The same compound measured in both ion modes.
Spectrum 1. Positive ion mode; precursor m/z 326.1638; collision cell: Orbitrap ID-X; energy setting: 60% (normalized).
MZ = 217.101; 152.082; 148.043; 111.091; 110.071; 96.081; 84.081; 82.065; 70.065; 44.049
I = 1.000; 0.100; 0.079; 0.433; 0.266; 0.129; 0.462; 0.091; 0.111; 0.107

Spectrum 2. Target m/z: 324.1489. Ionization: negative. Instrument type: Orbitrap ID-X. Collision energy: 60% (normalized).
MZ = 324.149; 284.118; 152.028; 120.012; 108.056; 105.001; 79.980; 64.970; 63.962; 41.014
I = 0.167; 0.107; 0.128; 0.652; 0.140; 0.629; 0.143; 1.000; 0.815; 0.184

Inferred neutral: 325.1565 from 326.1638 as [M+H]+, 325.1562 from 324.1489 as [M-H]-
Formula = C14H23N5O2S
Fragments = from the [M-H]- precursor, 284.118 C11H18N5O2S-; 108.056 C5H6N3-; 79.980 H2NO2S-; 64.970 HO2S-; 63.962 O2S-
Smiles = O=S(=O)(NC1CCCN(Cc2nnc3n2CCC3)C1)C1CC1
